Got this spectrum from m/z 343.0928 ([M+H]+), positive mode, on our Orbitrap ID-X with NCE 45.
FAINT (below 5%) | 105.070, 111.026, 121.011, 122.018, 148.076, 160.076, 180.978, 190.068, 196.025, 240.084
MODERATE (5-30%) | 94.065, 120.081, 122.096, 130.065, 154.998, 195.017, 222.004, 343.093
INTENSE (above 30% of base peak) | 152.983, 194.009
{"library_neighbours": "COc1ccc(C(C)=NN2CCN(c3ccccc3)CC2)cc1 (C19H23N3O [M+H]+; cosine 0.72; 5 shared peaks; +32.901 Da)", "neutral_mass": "342.0861", "formula": "C18H18N2OS2", "fragments": "222.004 C10H8NOS2+, 194.009 C9H8NS2+, 122.096 C8H12N+", "rdbe": "11", "smiles": "c1ccsc1-c1nc(C)sc1CC(=O)Nc1ccccc1CC", "name": "N-(2-ethylphenyl)-2-[2-methyl-4-(2-thienyl)-1,3-thiazol-5-yl]acetamide"}
